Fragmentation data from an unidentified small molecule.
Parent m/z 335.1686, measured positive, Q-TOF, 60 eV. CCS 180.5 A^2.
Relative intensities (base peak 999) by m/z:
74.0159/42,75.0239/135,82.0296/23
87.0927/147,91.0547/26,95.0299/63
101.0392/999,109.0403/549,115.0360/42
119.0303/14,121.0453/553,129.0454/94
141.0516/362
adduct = [M+H]+
neutral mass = 334.1605
precursor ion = C17H21F2N4O+
fragments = 141.0516 C8H7F2+, 121.0453 C8H6F+, 115.0360 C6H5F2+, 109.0403 C5H5N2O+, 87.0927 C4H11N2+
diagnostic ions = 91.0547 = benzyl/tropylium
formula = C17H20F2N4O
rdbe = 9
groups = amide; tertiary amine; benzene ring; piperazine; pyrazole; aryl fluoride
name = 1-[1-(2,4-difluorophenyl)ethyl]-4-(5-methyl-1H-pyrazole-4-carbonyl)piperazine
smiles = Cc1[nH]ncc1C(=O)N1CCN(C(C)c2ccc(F)cc2F)CC1
